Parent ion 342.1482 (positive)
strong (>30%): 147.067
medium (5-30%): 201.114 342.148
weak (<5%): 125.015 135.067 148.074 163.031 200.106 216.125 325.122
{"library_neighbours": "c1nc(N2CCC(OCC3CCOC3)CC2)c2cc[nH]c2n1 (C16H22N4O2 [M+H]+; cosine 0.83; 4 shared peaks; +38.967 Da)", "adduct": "[M+H]+", "candidate_formulas": "C18H20ClN5 (+0.6 ppm), C14H21FN5O2P (-2.2 ppm), C8H20F5N7S (-3.5 ppm), C16H19N7S (-3.9 ppm), C18H22F3NS (-4.6 ppm); 27 CHNOPSFCl formulas within 5 ppm", "formula": "C18H20ClN5", "smiles": "NC1(Cc2ccc(Cl)cc2)CCN(c2ncnc3[nH]ccc23)CC1", "instrument": "Orbitrap ID-X", "collision_energy": "NCE 45%"}
